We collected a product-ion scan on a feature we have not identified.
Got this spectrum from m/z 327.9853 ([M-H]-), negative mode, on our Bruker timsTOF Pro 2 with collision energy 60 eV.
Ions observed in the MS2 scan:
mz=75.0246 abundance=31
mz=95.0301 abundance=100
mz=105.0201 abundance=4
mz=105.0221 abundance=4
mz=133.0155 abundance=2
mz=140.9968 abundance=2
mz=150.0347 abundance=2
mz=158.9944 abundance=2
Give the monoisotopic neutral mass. 328.9925
State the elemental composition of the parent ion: C13H8ClFNO4S-
Main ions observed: 105.0221 C6H3NO-, 95.0301 C6H4F-
Fragment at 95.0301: C6H4F-
Single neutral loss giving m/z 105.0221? C7H5ClFO3S
Assigned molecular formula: C13H9ClFNO4S
Index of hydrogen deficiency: 9
Functional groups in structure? aniline nitrogen; sulfonamide; benzene ring; aryl fluoride; aryl chloride
What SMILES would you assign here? O=S(=O)(Nc1cc2c(cc1Cl)OCO2)c1ccccc1F
